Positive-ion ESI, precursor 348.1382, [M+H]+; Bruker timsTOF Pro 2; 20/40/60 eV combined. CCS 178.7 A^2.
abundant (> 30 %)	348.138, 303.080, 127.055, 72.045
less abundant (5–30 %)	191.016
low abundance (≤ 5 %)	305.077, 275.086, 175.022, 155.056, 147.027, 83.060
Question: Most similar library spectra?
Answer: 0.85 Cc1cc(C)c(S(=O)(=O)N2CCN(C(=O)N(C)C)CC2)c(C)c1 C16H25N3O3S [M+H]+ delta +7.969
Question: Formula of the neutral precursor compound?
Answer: C17H21N3O3S
Question: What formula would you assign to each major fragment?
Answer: 303.080 C15H15N2O3S+, 191.016 C10H7O2S+, 127.055 C10H7+, 72.045 C3H6NO+
Question: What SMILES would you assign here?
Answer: CN(C)C(=O)N1CCN(S(=O)(=O)c2ccc3ccccc3c2)CC1
